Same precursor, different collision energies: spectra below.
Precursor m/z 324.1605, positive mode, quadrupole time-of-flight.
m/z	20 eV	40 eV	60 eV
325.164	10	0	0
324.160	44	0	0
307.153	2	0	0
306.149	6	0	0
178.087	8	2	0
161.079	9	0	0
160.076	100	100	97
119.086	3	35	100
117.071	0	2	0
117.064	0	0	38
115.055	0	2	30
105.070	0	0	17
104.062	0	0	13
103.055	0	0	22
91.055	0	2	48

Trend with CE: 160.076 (C10H10NO+) dominant early, 119.086 (C9H11+) dominant late.
Ionized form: [M+H]+
Which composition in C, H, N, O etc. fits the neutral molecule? C20H21NO3
Q: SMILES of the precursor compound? Cc1ccc(CC(=O)N2CCc3cccc(C(=O)O)c3C2)cc1C
